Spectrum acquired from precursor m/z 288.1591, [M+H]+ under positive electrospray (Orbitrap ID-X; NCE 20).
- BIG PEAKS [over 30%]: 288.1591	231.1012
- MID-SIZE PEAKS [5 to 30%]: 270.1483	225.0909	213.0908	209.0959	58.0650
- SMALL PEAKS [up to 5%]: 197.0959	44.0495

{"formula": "C17H21NO3", "smiles": "C1(O)C=CC23CCN(C)Cc4ccc(OC)c(c42)OC3C1", "name": "galanthamine"}
